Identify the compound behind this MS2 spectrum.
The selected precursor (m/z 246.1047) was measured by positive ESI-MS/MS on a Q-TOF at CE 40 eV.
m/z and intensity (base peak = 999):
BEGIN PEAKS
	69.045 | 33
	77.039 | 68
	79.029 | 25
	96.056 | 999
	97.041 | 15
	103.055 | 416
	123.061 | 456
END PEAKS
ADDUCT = [M+H]+
FORMULA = C13H12FN3O
SMILES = c1(C(C)C(=O)Nc2cnccn2)ccccc1F
